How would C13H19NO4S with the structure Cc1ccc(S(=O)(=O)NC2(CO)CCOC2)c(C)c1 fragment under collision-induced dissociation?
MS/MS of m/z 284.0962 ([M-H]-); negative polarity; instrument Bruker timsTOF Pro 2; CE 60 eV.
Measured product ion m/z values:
63.9614 / 36.0 <O2S->, 77.9653 / 22.1 <NO2S->, 78.9722 / 100.0 <HNO2S->, 79.9560 / 18.8 <O3S->, 79.9810 / 39.2 <H2NO2S->, 105.0705 / 72.1 <C8H9->, 120.0821 / 10.0, 121.0650 / 36.1, 123.0278 / 7.4 <C7H7S->, 151.0205 / 20.0, 169.0324 / 24.2 <C8H9O2S->, 184.0429 / 73.4 <C8H10NO2S->
Ion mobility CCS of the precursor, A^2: 163.1
